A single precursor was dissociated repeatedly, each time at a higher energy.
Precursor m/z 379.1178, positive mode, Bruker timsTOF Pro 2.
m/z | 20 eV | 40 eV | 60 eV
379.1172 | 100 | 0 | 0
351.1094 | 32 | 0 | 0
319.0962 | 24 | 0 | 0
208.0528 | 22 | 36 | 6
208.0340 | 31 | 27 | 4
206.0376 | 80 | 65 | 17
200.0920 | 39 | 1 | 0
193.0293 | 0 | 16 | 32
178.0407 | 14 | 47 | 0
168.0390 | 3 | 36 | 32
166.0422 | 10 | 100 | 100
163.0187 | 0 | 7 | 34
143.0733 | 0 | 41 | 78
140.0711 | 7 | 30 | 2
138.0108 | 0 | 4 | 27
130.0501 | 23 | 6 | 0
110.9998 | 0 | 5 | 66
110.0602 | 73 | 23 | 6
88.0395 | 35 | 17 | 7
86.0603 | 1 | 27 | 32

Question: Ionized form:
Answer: [M+H]+
Question: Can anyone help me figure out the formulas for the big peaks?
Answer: 319.0962 C15H16ClN4O2+, 178.0407 C11H4N3+, 140.0711 C7H10NO2+, 130.0501 C5H8NO3+, 110.9998 C6H4Cl+, 110.0602 C6H8NO+, 88.0395 C3H6NO2+, 86.0603 C4H8NO+
Question: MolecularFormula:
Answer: C17H19ClN4O4
Question: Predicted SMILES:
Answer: C1COC(CC(=O)O)CN1C(=O)c1nnn(-c2cccc(Cl)c2)c1CC
Question: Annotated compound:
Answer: 2-{4-[1-(3-chlorophenyl)-5-ethyl-1H-1,2,3-triazole-4-carbonyl]morpholin-2-yl}acetic acid
